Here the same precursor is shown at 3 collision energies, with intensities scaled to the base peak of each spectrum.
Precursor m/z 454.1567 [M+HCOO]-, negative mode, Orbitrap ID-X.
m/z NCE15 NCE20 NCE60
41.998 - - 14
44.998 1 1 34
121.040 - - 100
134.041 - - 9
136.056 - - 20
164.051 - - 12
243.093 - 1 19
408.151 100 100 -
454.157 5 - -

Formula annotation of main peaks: 164.051 C9H7FNO-, 136.056 C8H7FN-, 121.040 C6H5N2O-, 41.998 CNO-. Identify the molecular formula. C23H21F2N3O2. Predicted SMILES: Cc1cc(CNC(=O)c2cncc(C(=O)NCc3ccc(F)c(C)c3)c2)ccc1F.
